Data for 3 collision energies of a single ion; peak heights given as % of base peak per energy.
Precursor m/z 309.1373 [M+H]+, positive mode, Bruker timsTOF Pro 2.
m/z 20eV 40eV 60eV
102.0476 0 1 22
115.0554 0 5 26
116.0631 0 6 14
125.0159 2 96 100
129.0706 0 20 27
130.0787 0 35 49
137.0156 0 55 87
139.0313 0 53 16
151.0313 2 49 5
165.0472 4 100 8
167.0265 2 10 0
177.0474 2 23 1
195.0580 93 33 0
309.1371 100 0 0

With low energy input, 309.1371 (C16H22ClN2O2+) is the prominent product ion; with high energy input, 125.0159 (C7H6Cl+) is.
- Product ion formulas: 195.0580 C11H12ClO+; 177.0474 C11H10Cl+; 165.0472 C10H10Cl+; 151.0313 C9H8Cl+; 139.0313 C8H8Cl+; 137.0156 C8H6Cl+; 130.0787 C10H10+; 129.0706 C10H9+
- Determine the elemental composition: C16H21ClN2O2
- Title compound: 1-[4-(4-chlorophenyl)oxane-4-carbonyl]pyrrolidin-3-amine
- Which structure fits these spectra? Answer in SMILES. c1cc(Cl)ccc1C1(C(=O)N2CCC(N)C2)CCOCC1
